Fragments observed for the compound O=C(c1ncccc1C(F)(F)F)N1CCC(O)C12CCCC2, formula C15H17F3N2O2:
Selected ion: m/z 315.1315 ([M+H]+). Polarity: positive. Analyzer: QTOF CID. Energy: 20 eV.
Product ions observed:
79.055 ... 45%; 107.086 ... 77% = C8H11+; 125.097 ... 12% = C8H13O+; 174.017 ... 16% = C7H3F3NO+; 191.043 ... 100% = C7H6F3N2O+; 203.043 ... 11% = C8H6F3N2O+; 297.121 ... 16% = C15H16F3N2O+; 315.132 ... 5% = C15H18F3N2O2+
